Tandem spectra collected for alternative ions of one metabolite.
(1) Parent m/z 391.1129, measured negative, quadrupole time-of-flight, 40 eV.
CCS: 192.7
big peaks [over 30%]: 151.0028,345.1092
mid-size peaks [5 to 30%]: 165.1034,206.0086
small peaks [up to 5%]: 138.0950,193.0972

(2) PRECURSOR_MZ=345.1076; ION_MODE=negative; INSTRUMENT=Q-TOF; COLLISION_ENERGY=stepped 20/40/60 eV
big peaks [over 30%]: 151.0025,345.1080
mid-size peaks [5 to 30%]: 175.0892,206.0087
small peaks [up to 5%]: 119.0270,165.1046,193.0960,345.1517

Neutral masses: 346.1147 from 391.1129 as [M+HCOO]-, 346.1149 from 345.1076 as [M-H]-.
formula	C18H19FN2O2S
fragments	from the [M-H]- precursor, 206.0087 C10H5FNOS-; 151.0025 C8H4FS-
smiles	O=C(NCc1cc2cc(F)ccc2s1)N1CC2CC3CC2C1C3O
